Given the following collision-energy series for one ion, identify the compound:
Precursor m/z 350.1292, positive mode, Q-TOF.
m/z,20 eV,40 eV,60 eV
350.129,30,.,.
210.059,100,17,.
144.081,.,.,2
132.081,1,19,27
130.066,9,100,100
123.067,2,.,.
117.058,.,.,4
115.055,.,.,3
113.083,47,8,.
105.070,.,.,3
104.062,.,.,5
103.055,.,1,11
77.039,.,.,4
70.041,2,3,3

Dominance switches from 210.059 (C10H12NO2S+) to 130.066 (C9H8N+) across the collision energy range.
ADDUCT: [M+H]+
FRAGMENTS: 210.059 C10H12NO2S+; 132.081 C9H10N+; 130.066 C9H8N+; 113.083 C4H9N4+; 103.055 C8H7+
FORMULA: C15H19N5O3S
SMILES: CN(Cc1nnc[nH]1)C(=O)C1Cc2ccccc2CN1S(C)(=O)=O
NAME: 2-methanesulfonyl-N-methyl-N-[(4H-1,2,4-triazol-3-yl)methyl]-1,2,3,4-tetrahydroisoquinoline-3-carboxamide
